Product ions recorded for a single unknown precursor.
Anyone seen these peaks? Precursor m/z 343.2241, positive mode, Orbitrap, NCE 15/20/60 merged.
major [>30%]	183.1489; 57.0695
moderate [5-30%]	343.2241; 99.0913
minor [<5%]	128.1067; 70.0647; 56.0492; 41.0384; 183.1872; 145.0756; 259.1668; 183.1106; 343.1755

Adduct [M+H]+ -> M = 343.2241 - 1.0073 = 342.2168 Da
13 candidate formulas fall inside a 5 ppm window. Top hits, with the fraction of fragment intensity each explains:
C18H26N6O 0.0 ppm, 100%
C10H30N8O3S +1.9 ppm, 45%
C15H27FN6O2 -3.3 ppm, 99%
C17H30N2O5 +3.9 ppm, 98%
C16H31N4O2P -4.8 ppm, 98%
In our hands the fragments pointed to C18H26N6O: 0.0 ppm, RDBE 9.
Assigned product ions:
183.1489 C10H19N2O+, loss of C8H8N4
99.0913 C5H11N2+, loss of C13H16N4O
57.0695 C4H9+, loss of C14H18N6O; butyl cation
Cleavage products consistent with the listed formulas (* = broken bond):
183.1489 *CN1CCN(C(=O)C(C)(C)C)CC1
99.0913 *CN1CCN(*)CC1
57.0695 *C(C)(C)C
ID: Cc1ccc(-n2nnnc2CN2CCN(C(=O)C(C)(C)C)CC2)cc1  FORMULA: C18H26N6O
